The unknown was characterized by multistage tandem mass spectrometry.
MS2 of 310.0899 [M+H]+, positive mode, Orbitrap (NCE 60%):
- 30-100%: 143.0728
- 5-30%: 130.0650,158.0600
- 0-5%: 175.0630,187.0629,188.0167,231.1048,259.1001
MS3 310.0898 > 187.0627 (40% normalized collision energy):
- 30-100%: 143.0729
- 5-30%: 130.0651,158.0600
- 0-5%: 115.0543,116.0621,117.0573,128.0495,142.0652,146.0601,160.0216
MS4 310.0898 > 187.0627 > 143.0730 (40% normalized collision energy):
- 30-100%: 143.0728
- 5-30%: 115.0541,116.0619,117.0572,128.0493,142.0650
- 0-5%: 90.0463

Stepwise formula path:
C18H16NO2S+ -(C7H7S)-> C11H9NO2+ -(CO2)-> C10H9N+
Formula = C18H15NO2S
Name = 2-{[(4-methylphenyl)sulfanyl]methyl}-3-quinolinecarboxylic acid
Smiles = Cc1ccc(SCc2nc3ccccc3cc2C(=O)O)cc1
